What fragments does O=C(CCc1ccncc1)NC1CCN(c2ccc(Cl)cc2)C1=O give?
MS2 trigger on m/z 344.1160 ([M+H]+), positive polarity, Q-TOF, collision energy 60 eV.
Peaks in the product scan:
140.0264:645[C7H7ClN+] 138.0110:101[C7H5ClN+] 134.0604:88[C8H8NO+] 106.0653:999[C7H8N+] 79.0545:66[C6H7+] 78.0341:106[C5H4N+] 77.0389:146[C6H5+]
CCS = 174.5
